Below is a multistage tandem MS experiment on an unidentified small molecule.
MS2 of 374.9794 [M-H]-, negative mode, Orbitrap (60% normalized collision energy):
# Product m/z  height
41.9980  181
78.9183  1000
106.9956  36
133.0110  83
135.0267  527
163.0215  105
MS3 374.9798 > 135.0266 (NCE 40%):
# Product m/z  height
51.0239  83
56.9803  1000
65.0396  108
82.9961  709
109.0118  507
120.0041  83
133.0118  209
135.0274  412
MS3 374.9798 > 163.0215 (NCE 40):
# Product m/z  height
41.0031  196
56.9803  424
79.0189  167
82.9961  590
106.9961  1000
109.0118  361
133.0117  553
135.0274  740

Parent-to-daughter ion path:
C16H12BrN2O2S- -(C8H5BrN2O2)-> C8H7S-
C16H12BrN2O2S- -(C7H5BrN2O)-> C9H7OS-
Formula: C16H13BrN2O2S
Smiles: o1cccc1C(CNC(=O)c1cncc(Br)c1)c1ccsc1
